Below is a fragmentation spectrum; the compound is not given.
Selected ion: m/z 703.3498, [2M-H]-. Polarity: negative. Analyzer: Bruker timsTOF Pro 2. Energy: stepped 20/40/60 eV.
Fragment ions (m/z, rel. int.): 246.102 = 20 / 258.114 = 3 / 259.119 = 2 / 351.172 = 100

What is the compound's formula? C21H24N2O3. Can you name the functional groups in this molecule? carboxylic acid, amide, benzene ring, pyridine. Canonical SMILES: Cc1ccccc1CN(Cc1ccccn1)C(=O)C1CCC(C(=O)O)C1.
